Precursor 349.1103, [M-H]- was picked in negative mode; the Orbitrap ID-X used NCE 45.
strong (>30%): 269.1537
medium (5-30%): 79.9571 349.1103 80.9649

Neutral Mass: 350.1188
Formula: C18H22O5S
Fragments: 269.1537 C18H21O2-; 80.9649 HO3S-; 79.9571 O3S-
Diagnostic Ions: 79.9571 = SO3 radical anion
Rdbe: 8
Np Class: Terpenoids; Steroids; Estrane steroids
Groups: ketone; sulfate ester; benzene ring; steroid-type tetracycle
Smiles: C12(C)CCC3c4ccc(OS(=O)(=O)O)cc4CCC3C1CCC2=O
Name: Estrone sulfate
Main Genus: Homo
